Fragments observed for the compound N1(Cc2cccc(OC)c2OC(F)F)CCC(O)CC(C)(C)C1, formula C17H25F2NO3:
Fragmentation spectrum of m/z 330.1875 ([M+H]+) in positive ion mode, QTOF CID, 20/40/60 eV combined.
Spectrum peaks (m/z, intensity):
{"mass_to_charge": [83.0296, 91.0546, 96.0373, 105.0338, 109.0450, 111.0608, 137.0595, 139.0556, 187.0569, 312.1773, 330.1890],
 "relInt": [5, 17, 3, 7, 33, 5, 14, 8, 24, 4, 100]}
